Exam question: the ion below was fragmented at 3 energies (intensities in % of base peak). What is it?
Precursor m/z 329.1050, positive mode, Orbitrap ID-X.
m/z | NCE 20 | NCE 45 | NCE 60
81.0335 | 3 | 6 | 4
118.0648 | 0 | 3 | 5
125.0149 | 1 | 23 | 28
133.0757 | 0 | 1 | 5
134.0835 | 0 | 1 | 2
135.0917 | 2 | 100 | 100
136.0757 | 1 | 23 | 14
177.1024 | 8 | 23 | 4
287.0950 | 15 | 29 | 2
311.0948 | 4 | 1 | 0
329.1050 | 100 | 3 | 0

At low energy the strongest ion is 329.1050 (C18H18ClN2O2+), but at high energy 135.0917 (C8H11N2+) outgrows it.
- Which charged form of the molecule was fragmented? [M+H]+
- Assign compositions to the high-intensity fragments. 287.0950 C16H16ClN2O+; 177.1024 C10H13N2O+; 136.0757 C8H10NO+; 135.0917 C8H11N2+; 125.0149 C7H6Cl+
- Give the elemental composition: C18H17ClN2O2
- Write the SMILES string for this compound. CC(=O)N1CCc2ccc(NC(=O)Cc3ccc(Cl)cc3)cc21
